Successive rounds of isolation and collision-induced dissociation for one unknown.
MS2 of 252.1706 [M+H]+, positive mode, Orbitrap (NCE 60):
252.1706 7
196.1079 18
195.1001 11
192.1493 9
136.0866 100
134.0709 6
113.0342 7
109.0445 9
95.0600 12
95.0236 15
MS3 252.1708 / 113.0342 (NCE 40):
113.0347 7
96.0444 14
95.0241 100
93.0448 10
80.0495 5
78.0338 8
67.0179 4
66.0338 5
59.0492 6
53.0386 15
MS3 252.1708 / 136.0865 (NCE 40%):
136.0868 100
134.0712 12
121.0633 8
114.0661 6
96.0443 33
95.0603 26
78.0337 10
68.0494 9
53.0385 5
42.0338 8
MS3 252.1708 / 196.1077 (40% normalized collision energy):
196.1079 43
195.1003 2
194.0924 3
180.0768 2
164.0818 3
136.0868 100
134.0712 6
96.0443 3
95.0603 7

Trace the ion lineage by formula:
C13H22N3O2+, minus C6H12O2 gives C7H10N3+
C13H22N3O2+, minus C4H8 gives C9H14N3O2+
formula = C13H21N3O2
smiles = COC(=O)C1CCn2c(nnc2CC(C)(C)C)C1
